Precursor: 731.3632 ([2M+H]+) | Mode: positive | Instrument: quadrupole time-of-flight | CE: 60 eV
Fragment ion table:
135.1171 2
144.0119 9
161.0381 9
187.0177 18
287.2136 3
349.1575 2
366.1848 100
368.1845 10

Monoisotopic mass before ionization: 365.1773. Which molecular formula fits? C18H27N3O3S. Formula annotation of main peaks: 366.1848 C18H28N3O3S+, 161.0381 C5H9N2O2S+, 144.0119 C5H6NO2S+. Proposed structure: Cn1cc(S(N)(=O)=O)cc1C(=O)NCCC12CC3CC(CC(C3)C1)C2. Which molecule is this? N-[2-(adamantan-1-yl)ethyl]-1-methyl-4-sulfamoyl-1H-pyrrole-2-carboxamide.
